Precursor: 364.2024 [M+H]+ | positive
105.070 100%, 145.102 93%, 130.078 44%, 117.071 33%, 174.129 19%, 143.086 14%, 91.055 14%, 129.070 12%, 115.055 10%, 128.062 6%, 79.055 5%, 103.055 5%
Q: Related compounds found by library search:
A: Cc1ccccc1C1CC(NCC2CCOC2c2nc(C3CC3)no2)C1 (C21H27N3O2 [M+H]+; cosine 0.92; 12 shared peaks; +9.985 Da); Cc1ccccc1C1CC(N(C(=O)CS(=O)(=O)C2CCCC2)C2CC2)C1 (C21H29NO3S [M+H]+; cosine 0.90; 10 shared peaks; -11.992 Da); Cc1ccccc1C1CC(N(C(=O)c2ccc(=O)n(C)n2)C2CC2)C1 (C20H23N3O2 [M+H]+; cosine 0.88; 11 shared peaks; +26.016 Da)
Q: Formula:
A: C22H25N3O2
Q: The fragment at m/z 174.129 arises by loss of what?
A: C10H10N2O2
Q: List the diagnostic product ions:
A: 91.055 = benzyl/tropylium
Q: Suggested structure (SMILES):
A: CCn1c(CN2CCC(c3ccccc3C)C2)nc2cc(C(=O)O)ccc21
Q: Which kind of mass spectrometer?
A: Bruker timsTOF Pro 2
Q: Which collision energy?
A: 60 eV
Q: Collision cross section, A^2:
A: 187.8
